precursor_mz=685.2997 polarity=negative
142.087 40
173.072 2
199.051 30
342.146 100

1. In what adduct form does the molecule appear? [2M-H]-
2. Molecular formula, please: C18H21N3O4
3. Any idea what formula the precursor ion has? C36H41N6O8-
4. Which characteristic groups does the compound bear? carboxylic acid, amide, benzene ring, piperidine
5. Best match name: 5-methyl-1-[2-(3-methyl-4-oxo-3,4-dihydrophthalazin-1-yl)acetyl]piperidine-3-carboxylic acid
6. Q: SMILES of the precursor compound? CC1CC(C(=O)O)CN(C(=O)Cc2nn(C)c(=O)c3ccccc23)C1
7. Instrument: Bruker timsTOF Pro 2
8. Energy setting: 40 eV
9. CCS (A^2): 249.9
